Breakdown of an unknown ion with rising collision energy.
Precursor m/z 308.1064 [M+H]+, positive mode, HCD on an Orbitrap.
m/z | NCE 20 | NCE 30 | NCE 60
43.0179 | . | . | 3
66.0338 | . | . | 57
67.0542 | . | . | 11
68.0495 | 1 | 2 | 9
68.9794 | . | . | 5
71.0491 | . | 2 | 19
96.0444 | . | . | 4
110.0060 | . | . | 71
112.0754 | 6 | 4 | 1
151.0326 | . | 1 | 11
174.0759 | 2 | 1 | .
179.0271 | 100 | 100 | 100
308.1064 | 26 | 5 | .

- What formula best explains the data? C14H17N3O3S
- Structure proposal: Cc1nn(C)c2sc(C(=O)N3CCC(CC(=O)O)C3)cc12
